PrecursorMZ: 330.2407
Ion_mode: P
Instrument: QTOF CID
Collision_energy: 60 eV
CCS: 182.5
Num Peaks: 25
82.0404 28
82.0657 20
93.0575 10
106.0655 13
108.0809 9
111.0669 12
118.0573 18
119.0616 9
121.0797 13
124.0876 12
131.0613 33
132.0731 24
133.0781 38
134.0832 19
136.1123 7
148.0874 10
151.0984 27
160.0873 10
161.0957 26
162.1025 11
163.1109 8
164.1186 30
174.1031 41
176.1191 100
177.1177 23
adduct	[M+H]+
candidate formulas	C19H30F3N (+1.2 ppm), C14H28FN7O (-1.6 ppm), C17H27N7 (+1.9 ppm); 10 CHNOPSFCl formulas within 10 ppm
formula	C17H27N7
precursor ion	C17H28N7+
fragments	176.1191 C10H14N3+; 174.1031 C10H12N3+; 164.1186 C9H14N3+; 161.0957 C9H11N3+; 151.0984 C7H11N4+; 133.0781 C8H9N2+; 131.0613 C8H7N2+; 82.0404 C3H4N3+
smiles	CN(C)c1ccc(C2CCCN2Cc2ncnn2C(C)(C)C)nn1
